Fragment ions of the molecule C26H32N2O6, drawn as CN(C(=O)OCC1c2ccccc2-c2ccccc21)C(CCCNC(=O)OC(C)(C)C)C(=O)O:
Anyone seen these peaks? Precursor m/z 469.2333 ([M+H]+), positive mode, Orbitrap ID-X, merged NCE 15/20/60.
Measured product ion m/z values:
strong (>30%): 179.0854 [C14H11+] 369.1800 [C21H25N2O4+]
medium (5-30%): 70.0649 [C4H8N+] 84.0805 [C5H10N+] 129.1019 [C6H13N2O+] 130.0860 [C6H12NO2+] 178.0777 [C14H10+]
weak (<5%): 147.1124 [C6H15N2O2+] 191.1023 [C7H15N2O4+]
